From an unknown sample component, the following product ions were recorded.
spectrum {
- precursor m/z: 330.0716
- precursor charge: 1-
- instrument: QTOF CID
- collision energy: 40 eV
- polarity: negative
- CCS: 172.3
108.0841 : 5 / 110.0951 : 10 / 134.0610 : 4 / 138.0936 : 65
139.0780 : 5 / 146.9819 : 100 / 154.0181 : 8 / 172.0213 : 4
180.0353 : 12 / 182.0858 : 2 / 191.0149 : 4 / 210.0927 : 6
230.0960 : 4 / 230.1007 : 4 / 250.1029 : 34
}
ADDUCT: [M-H]-
FORMULA: C15H16ClF2NO3
SMILES: O=C(O)CC1CCCN(C(=O)c2cc(F)c(F)cc2Cl)CC1
